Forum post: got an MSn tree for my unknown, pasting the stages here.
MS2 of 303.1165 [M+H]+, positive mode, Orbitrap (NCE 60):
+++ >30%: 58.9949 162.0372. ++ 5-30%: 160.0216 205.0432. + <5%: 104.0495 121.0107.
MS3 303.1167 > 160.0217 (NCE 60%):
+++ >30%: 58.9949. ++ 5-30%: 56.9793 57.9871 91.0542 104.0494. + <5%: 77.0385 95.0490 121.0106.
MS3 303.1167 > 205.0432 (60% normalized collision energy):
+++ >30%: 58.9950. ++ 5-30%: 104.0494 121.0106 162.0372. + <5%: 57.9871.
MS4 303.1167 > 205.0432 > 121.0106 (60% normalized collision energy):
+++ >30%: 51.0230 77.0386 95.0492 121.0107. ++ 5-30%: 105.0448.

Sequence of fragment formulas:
C16H19N2O2S+ -(C7H13NO2)-> C9H6NS+
C16H19N2O2S+ -(C6H10O)-> C10H9N2OS+
formula: C16H18N2O2S
smiles: CC1(NC(=O)c2cnc(-c3ccccc3)s2)CCOCC1
